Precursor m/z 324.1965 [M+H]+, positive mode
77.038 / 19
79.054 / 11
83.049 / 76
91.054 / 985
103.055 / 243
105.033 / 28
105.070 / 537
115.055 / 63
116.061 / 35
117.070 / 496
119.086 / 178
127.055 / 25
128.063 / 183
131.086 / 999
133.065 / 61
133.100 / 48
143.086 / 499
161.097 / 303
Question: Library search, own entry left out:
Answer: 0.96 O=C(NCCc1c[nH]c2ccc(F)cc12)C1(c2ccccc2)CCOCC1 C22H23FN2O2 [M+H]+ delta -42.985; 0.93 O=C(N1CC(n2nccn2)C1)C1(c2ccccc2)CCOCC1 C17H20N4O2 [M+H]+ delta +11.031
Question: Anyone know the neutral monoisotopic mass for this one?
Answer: 323.1885
Question: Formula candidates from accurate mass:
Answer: C21H25NO2 (+2.1 ppm), C11H26FN7OS (-3.5 ppm), C10H25N7O5 (-7.7 ppm); 22 CHNOPSFCl formulas within 10 ppm
Question: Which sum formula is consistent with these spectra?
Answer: C21H25NO2
Question: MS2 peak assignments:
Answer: 161.097 C11H13O+; 143.086 C11H11+; 131.086 C10H11+; 128.063 C10H8+; 117.070 C9H9+; 105.070 C8H9+; 103.055 C8H7+; 91.054 C7H7+
Question: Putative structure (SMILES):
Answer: Cc1cccc(CCNC(=O)C2(c3ccccc3)CCOCC2)c1
Question: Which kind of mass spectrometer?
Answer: Bruker timsTOF Pro 2
Question: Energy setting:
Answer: 40 eV
Question: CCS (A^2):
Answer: 171.4
